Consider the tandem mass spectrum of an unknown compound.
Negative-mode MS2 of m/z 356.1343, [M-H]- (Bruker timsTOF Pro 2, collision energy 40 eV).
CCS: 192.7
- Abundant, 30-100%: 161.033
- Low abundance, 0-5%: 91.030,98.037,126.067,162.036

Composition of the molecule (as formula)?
C15H18F3N5O2
Functional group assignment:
alcohol; pyridine; trifluoromethyl
2D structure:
Cn1c(C2CC(O)C(CNc3cccc(C(F)(F)F)n3)C2)n[nH]c1=O
